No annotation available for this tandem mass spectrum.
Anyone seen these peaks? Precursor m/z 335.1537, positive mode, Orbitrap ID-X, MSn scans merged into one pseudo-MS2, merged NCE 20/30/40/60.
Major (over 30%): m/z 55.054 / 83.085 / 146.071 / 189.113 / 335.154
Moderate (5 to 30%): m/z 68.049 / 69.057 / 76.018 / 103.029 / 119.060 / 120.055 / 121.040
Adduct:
[M+H]+
What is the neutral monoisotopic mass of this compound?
334.1463
Looking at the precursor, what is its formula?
C16H23N4O2S+
Assign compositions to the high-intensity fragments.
189.113 C10H13N4+, 146.071 C8H8N3+, 120.055 C6H6N3+, 119.060 C7H7N2+, 83.085 C6H11+, 69.057 C4H7N+, 68.049 C4H6N+, 55.054 C4H7+
Composition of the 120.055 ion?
C6H6N3+
Determine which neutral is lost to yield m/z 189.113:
C6H10O2S
What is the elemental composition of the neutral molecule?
C16H22N4O2S
Q: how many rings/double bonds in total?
8
Annotated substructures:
nitrile, sulfonamide, pyridine, piperazine
Which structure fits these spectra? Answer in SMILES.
N#Cc1ccnc(N2CCN(S(=O)(=O)CC3CCCC3)CC2)c1
